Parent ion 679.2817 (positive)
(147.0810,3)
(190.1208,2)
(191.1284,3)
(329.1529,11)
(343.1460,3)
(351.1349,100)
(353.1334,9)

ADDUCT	[2M+Na]+
FORMULA	C15H24N2O4S
PRECURSOR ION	C30H48N4NaO8S2+
SMILES	Cc1cc(CS(=O)(=O)C(C)C(=O)N2CC(C)CC(C)C2)no1
INSTRUMENT	Bruker timsTOF Pro 2
COLLISION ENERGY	stepped 20/40/60 eV
CCS	259.3
